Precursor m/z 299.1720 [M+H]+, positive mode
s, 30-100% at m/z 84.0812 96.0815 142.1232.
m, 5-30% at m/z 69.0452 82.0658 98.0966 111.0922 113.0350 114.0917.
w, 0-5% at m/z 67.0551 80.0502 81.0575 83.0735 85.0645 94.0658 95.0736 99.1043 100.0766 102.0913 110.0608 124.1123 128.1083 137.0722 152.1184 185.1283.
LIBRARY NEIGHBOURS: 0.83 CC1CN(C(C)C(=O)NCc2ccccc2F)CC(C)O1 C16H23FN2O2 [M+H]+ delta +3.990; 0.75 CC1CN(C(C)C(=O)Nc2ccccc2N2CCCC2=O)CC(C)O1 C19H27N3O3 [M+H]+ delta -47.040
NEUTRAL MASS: 298.1641
FORMULA: C13H22N4O4
FRAGMENTS: 142.1232 C8H16NO+, 114.0917 C6H12NO+, 113.0350 C4H5N2O2+, 98.0966 C6H12N+, 96.0815 C6H10N+, 84.0812 C5H10N+, 82.0658 C5H8N+, 69.0452 C3H5N2+
SMILES: Cc1nn(CC(=O)N2CCC(N(C)CCO)C2C)c(=O)o1
INSTRUMENT: Bruker timsTOF Pro 2
COLLISION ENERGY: 40 eV
CCS: 166.7
